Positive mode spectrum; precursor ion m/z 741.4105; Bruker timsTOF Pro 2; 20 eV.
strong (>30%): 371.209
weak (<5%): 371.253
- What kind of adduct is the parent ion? [2M+H]+
- Formula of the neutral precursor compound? C20H26N4O3
- Assign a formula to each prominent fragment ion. 371.209 C20H27N4O3+
